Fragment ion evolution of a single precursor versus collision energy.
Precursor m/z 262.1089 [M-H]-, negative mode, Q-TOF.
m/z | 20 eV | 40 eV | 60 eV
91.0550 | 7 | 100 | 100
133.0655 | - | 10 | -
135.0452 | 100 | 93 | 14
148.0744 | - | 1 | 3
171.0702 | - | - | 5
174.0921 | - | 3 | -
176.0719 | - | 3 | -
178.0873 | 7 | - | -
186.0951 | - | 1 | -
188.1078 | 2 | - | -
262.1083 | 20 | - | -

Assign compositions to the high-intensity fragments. 91.0550 C7H7-. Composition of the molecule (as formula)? C14H17NO4. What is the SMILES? Cc1cccc(C(=O)N2CCOC(CC(=O)O)C2)c1.
